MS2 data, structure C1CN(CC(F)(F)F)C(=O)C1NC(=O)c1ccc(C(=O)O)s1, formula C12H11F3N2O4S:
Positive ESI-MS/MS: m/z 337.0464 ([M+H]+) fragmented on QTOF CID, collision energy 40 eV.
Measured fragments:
STRONG: 154.9804
MEDIUM: 110.9907 166.0479 [C6H7F3NO+]
WEAK: 82.9956 146.0421 153.9963 [C6H4NO2S+]
